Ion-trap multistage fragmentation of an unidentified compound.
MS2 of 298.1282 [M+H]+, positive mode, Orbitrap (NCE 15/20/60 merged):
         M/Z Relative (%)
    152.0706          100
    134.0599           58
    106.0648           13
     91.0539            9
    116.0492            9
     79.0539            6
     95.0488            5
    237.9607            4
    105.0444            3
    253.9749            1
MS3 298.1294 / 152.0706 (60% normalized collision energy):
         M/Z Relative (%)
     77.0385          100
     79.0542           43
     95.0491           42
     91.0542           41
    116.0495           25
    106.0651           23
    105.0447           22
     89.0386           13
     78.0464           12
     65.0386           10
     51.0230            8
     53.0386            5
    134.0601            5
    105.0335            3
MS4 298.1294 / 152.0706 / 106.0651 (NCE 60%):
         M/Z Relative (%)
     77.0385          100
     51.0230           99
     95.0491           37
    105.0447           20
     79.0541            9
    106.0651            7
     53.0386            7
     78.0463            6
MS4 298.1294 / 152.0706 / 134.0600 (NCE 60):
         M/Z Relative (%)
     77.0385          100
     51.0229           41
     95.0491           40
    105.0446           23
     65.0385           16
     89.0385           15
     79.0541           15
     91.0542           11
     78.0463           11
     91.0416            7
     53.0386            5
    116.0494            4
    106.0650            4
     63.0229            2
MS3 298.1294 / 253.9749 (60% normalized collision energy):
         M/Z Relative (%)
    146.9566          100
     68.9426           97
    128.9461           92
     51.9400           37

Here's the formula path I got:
C14H20NO6+, minus C6H10O4 gives C8H10NO2+, minus CH2O2 gives C7H8N+
C14H20NO6+, minus C6H10O4 gives C8H10NO2+, minus H2O gives C8H8NO+
- What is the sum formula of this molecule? C14H19NO6
- Compound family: Organooxygen compounds / Carbohydrates and carbohydrate conjugates
- Give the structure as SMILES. CNc1ccccc1C(=O)OC1OC(C)C(O)C(O)C1O
